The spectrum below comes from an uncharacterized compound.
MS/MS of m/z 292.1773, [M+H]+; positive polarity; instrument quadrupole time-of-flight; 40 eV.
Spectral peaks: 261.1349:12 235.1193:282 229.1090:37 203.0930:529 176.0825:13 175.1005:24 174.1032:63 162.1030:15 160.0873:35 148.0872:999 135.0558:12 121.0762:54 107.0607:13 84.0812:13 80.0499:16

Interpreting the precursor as [M+H]+ gives M = 292.1773 - 1.0073, i.e. 291.1700 Da.
There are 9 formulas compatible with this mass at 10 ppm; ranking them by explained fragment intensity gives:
C14H21N5O2 +1.7 ppm, 98%
C9H22ClN9 +4.7 ppm, 47%
C12H26N3O3P -4.0 ppm, 43%
C14H29NOS2 +3.3 ppm, 41%
Result: C14H21N5O2 explains the most MS/MS signal at +1.7 ppm, RDBE 7.
MS2 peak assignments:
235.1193 C11H15N4O2+, loss of C3H7N
203.0930 C10H11N4O+, loss of C4H11NO
174.1032 C10H12N3+, loss of C4H10N2O2
148.0872 C8H10N3+, loss of C6H12N2O2
121.0762 C7H9N2+, loss of C7H13N3O2
Correct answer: COC(=O)N1CCc2nc(N3CCN(C)CC3)ncc2C1 with formula C14H21N5O2
